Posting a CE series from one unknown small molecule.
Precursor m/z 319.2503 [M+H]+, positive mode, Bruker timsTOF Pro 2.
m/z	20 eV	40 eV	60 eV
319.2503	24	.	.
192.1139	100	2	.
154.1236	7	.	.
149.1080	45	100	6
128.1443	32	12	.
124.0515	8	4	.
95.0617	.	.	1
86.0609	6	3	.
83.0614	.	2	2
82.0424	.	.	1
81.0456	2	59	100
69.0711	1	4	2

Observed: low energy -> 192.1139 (C10H14N3O+) base peak; high energy -> 81.0456 (C4H5N2+) base peak.
- Key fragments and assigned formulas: 192.1139 C10H14N3O+, 149.1080 C9H13N2+, 128.1443 C8H18N+, 81.0456 C4H5N2+
- Formula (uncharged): C18H30N4O
- Structure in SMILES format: C(=O)(NCc1ccn(C2CCCC2)n1)N(CC1CCC1)C(C)C
